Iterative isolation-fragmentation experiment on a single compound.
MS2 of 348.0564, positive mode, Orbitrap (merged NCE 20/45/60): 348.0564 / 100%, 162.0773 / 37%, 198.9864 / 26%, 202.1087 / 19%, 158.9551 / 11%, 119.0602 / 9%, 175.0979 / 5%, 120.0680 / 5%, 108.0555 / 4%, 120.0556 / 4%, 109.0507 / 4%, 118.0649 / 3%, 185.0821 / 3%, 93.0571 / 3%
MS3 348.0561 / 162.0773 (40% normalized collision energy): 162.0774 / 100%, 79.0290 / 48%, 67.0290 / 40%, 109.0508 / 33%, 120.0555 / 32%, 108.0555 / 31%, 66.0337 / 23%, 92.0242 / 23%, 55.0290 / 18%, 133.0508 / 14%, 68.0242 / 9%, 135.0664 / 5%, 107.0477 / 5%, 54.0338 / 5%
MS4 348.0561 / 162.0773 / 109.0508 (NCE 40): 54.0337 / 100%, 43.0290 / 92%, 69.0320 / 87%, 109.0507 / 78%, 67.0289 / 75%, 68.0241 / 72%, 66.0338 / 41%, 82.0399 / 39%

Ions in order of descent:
C13H15BrN7+, minus C6H7BrN2 gives C7H8N5+, minus C3H3N gives C4H5N4+
ADDUCT: [M+H]+
FORMULA: C13H14BrN7
SMILES: Cc1cc(N2CC(Cn3cc(Br)cn3)C2)n2ncnc2n1
